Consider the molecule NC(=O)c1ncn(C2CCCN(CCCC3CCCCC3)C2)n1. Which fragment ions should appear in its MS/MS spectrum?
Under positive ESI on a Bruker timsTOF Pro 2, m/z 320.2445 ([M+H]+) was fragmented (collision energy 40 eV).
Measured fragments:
69.071|2 = C5H9+
81.071|2 = C6H9+
83.086|6 = C6H11+
84.081|26 = C5H10N+
98.097|20 = C6H12N+
208.206|100 = C14H26N+
250.229|61
320.245|4 = C17H30N5O+
Ion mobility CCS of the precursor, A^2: 183.8
